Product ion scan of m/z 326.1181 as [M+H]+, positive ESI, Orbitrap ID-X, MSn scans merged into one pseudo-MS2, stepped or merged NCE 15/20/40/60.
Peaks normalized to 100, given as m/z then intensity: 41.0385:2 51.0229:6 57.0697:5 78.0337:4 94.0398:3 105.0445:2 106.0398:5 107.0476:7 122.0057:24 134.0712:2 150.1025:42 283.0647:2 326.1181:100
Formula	C15H15N7S
Smiles	c1(CC(C)C)cc(-c2nnc3sc(-c4ccncc4)nn23)n[nH]1
